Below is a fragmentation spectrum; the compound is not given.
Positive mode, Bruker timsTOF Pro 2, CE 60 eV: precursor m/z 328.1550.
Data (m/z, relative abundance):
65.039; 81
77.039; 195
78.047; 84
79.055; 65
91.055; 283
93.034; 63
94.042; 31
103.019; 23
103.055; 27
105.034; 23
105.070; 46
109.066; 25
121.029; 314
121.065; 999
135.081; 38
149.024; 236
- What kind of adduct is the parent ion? [M+H]+
- Top-ranked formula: C19H21NO4
- Functional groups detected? carboxylic acid; amide; methoxy; benzene ring
- SMILES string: COc1ccc(C(C)(C)CNC(=O)c2ccc(C(=O)O)cc2)cc1
